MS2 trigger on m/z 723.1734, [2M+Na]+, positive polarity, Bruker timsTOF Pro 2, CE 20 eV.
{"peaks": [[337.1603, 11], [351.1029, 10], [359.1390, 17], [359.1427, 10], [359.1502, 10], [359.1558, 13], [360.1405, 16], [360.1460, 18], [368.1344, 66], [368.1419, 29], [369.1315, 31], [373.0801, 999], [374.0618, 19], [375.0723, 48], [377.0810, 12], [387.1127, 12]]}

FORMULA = C14H17F3N2O3S
